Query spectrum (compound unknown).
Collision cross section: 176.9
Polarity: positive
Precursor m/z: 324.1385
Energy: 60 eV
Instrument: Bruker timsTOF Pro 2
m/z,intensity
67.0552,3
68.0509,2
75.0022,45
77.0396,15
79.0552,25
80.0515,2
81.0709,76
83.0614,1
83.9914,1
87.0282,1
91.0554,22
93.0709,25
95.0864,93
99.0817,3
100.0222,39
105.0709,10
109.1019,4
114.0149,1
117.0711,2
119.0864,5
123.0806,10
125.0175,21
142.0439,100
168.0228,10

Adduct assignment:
[M+H]+
Formula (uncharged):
C15H21N3O3S
Does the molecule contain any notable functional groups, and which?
carboxylic acid; amide
Q: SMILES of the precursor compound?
O=C(O)CC1(CC(=O)Nc2nnc(C3CC3)s2)CCCCC1
